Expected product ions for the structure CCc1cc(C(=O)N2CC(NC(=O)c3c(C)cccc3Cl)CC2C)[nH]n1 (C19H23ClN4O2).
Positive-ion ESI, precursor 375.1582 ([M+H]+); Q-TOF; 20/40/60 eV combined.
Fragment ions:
- 153.0111 = 100 C8H6ClO+
- 375.1595 = 78 C19H24ClN4O2+
- 123.0562 = 56 C6H7N2O+
- 125.0162 = 31 C7H6Cl+
- 206.1308 = 15
- 253.1110 = 10 C13H18ClN2O+
- 84.0815 = 7 C5H10N+
- 236.0855 = 7 C13H15ClNO+
- 224.1403 = 6
- 89.0390 = 3 C7H5+
- 333.1118 = 2 C16H18ClN4O2+
- 205.1457 = 2 C11H17N4+
Ion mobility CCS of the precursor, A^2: 191.5
